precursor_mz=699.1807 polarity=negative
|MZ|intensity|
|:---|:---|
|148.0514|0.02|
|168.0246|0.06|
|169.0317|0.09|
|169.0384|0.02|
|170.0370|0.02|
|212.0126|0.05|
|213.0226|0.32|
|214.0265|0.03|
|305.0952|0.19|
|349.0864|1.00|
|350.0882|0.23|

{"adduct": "[2M-H]-", "neutral_mass": "350.0936", "formula": "C16H18N2O5S", "precursor_ion": "C32H35N4O10S2-", "fragments": "349.0864 C16H17N2O5S-, 213.0226 C9H9O4S-, 169.0317 C8H9O2S-", "smiles": "Cc1cc(S(=O)(=O)Nc2c(C)ccn(C)c2=O)cc(C(=O)O)c1C", "name": "5-[(1,4-dimethyl-2-oxo-1,2-dihydropyridin-3-yl)sulfamoyl]-2,3-dimethylbenzoic acid", "instrument": "Bruker timsTOF Pro 2", "collision_energy": "40 eV", "ccs": "247.4"}
